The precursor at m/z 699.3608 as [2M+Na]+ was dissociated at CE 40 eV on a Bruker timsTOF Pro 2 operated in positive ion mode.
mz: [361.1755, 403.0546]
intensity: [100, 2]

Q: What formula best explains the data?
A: C18H22N6O
Q: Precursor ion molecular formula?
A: C36H44N12NaO2+
Q: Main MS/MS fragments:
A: 361.1755 C18H22N6NaO+
